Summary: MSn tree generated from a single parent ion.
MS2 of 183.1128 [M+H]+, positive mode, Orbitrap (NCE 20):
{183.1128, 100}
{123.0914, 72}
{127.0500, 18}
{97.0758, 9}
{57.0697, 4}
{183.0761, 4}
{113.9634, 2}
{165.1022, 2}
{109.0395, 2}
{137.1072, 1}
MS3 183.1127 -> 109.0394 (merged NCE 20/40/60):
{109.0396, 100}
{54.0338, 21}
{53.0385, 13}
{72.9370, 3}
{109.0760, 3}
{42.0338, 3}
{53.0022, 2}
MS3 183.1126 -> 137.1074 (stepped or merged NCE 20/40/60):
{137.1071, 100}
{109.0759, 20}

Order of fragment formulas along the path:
C9H15N2O2+ -(CH2O2)-> C8H13N2+
{"formula": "C9H14N2O2", "smiles": "Cc1n[nH]c(C)c1C(C)CC(=O)O"}
